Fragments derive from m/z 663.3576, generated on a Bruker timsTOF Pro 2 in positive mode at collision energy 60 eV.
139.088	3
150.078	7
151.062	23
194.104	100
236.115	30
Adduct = [2M+H]+
Neutral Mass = 331.1757
Formula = C15H21N7O2
Fragments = 236.115 C10H14N5O2+; 194.104 C8H12N5O+; 151.062 C6H7N4O+; 150.078 C6H8N5+
Groups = amide; morpholine; pyrazole
Smiles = O1CCN(C(=O)c2nc3n(n2)CCCN3)C(c2c(C)n[nH]c2C)C1
Name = 3-(3,5-dimethyl-1H-pyrazol-4-yl)-4-{4H,5H,6H,7H-[1,2,4]triazolo[1,5-a]pyrimidine-2-carbonyl}morpholine
